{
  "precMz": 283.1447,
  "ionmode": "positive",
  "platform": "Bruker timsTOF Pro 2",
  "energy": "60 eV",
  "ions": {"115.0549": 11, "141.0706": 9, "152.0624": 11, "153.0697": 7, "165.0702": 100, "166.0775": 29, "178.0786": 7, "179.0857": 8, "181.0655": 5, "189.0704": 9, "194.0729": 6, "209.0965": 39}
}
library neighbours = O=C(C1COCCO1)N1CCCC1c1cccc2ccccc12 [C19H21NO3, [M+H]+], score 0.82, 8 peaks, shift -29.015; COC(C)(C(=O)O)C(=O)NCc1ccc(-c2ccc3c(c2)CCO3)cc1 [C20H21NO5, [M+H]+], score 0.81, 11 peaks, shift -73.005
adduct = [M+H]+
candidate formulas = C17H18N2O2 (+2.1 ppm), C9H23ClN6S (-6.8 ppm), C14H22N2O2S (-9.8 ppm); 23 CHNOPSFCl formulas within 10 ppm
formula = C17H18N2O2
fragments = 209.0965 C15H13O+; 189.0704 C15H9+; 179.0857 C14H11+; 178.0786 C14H10+; 166.0775 C13H10+; 165.0702 C13H9+; 152.0624 C12H8+; 141.0706 C11H9+
rdbe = 10
smiles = C(=O)(NC)NCc1ccc(-c2ccc3c(c2)CCO3)cc1
